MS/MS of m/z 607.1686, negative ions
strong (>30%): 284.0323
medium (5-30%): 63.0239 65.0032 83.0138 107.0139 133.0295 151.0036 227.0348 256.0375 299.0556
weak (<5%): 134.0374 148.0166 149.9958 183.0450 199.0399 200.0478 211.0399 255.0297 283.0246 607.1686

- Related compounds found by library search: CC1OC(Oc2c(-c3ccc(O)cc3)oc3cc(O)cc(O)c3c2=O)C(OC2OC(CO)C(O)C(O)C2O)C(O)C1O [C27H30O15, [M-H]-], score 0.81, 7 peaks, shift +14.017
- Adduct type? [M-H]-
- Which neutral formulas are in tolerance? C28H32O15 (+2.9 ppm), C20H33N8O10PS (-3.2 ppm), C25H35ClF6N2O2S2 (+4.3 ppm), C25H30ClFN8O5S (+4.3 ppm); 467 CHNOPSFCl formulas within 5 ppm
- Neutral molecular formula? C28H32O15
- Annotate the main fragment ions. 299.0556 C16H11O6-; 284.0323 C15H8O6-; 151.0036 C7H3O4-; 107.0139 C6H3O2-; 63.0239 C5H3-
- Do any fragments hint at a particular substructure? 151.0036 = flavonoid A-ring RDA ion (1,3A-)
- Which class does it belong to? Phenylpropanoids and polyketides > Flavonoids
- Biosynthetic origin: Shikimates and Phenylpropanoids / Flavonoids
- Assigned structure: COc1ccc(-c2cc(=O)c3c(O)cc(OC4OC(CO)C(O)C(O)C4OC4OC(C)C(O)C(O)C4O)cc3o2)cc1O
- What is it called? Neodiosmin
- Genus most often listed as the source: Citrus
- Which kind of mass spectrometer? Orbitrap ID-X, MSn scans merged into one pseudo-MS2
- CE: merged NCE 20/40/45/60
